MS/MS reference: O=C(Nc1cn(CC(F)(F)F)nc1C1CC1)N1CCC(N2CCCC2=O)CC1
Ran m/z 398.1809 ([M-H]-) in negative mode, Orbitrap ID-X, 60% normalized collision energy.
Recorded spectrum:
84.045 : 752 C4H6NO-
123.000 : 240
135.017 : 559
143.006 : 528
148.052 : 999 C7H6N3O-
163.012 : 585
190.042 : 200 C9H5FN3O-
271.157 : 334
